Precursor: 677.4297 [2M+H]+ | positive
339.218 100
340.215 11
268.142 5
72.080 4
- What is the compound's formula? C20H26N4O
- Parent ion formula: C40H53N8O2+
- SMILES: C1CN(C(=O)c2cn[nH]c2C)CCC1(c1ccccc1)N1CCCC1
- MS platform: Bruker timsTOF Pro 2
- Energy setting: 20 eV
- CCS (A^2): 261.8
